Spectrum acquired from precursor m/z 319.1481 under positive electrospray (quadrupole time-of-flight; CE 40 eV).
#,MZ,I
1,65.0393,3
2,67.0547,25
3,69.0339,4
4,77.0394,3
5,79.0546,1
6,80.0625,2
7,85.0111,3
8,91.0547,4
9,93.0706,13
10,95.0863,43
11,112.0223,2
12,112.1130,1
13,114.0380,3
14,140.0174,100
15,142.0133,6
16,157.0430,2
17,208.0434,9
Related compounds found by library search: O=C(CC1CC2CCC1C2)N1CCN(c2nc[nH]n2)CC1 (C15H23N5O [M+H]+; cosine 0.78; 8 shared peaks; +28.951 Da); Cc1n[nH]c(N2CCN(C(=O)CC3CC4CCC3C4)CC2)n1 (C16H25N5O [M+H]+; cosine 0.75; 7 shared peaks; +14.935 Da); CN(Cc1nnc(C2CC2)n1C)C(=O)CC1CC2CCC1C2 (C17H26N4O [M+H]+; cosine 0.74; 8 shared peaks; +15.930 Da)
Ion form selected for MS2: [M+H]+
Anyone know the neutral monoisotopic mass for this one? 318.1402
Which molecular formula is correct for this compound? C17H22N2O2S
Canonical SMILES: C1(C(NC(=O)c2sc(NC(=O)C3CC3)cc2C)C2CC2)CC1
